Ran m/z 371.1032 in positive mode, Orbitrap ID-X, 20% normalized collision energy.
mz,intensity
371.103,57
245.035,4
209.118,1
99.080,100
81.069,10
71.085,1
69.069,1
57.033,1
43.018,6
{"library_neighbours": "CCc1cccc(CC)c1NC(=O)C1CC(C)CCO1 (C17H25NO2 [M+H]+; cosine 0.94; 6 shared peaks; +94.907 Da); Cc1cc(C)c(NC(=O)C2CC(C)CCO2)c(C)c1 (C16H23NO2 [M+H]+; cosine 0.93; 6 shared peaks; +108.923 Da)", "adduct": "[M+H]+", "candidate_formulas": "C17H17F3N2O2S (-1.0 ppm), C12H23N2O7PS (-1.2 ppm), C12H20FN2O8P (+4.8 ppm); 69 CHNOPSFCl formulas within 5 ppm", "formula": "C17H17F3N2O2S", "fragments": "245.035 C10H8F3N2S+; 99.080 C6H11O+; 81.069 C6H9+; 43.018 C2H3O+", "smiles": "N(C(=O)C1(C)CCOCC1)c1nc(-c2cccc(C(F)(F)F)c2)cs1"}
